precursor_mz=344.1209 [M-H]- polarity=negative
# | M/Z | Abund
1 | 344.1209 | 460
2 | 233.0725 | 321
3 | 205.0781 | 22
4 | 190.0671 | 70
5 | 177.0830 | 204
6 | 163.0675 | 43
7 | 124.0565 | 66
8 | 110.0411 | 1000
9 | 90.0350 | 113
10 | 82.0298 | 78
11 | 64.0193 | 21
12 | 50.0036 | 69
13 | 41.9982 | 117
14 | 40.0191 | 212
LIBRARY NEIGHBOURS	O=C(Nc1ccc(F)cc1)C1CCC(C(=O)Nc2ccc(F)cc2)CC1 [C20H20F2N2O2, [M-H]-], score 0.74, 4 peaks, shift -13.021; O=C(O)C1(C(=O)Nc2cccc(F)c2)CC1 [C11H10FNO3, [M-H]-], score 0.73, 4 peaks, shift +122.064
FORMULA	C18H17F2N3O2
FRAGMENTS	177.0830 C10H10FN2-; 110.0411 C6H5FN-; 90.0350 C6H4N-; 41.9982 CNO-; 40.0191 C2H2N-
GROUPS	lactam, urea, benzene ring, aryl fluoride
SMILES	Cc1cc(N2CCC(NC(=O)Nc3ccc(F)cc3)C2=O)ccc1F
NAME	3-[1-(4-FLUORO-3-METHYLPHENYL)-2-OXOPYRROLIDIN-3-YL]-1-(4-FLUOROPHENYL)UREA
INSTRUMENT	Orbitrap ID-X, MSn scans merged into one pseudo-MS2
COLLISION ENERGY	stepped or merged NCE 20/30/40/60
